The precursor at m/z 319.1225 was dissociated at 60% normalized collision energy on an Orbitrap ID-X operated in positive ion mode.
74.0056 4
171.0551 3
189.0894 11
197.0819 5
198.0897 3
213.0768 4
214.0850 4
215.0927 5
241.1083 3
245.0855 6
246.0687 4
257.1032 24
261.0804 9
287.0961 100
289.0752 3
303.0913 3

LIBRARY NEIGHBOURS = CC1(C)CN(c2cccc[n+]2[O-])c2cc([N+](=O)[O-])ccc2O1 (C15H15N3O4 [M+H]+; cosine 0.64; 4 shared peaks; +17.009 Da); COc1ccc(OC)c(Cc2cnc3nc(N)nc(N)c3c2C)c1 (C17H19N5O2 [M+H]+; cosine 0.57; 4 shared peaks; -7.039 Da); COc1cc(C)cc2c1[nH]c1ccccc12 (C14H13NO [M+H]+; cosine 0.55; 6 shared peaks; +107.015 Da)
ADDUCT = [M+H]+
CANDIDATE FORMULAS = C13H12F2N8 (-0.2 ppm), C15H18N4O2S (+0.6 ppm), C12H16F6N2O (-4.6 ppm), C14H22O6S (+4.8 ppm); 28 CHNOPSFCl formulas within 5 ppm
FORMULA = C15H18N4O2S
SMILES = COc1ccc(NC(C)=O)cc1Nc1nc(SC)ncc1C
NAME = N-(4-methoxy-3-{[5-methyl-2-(methylsulfanyl)pyrimidin-4-yl]amino}phenyl)acetamide
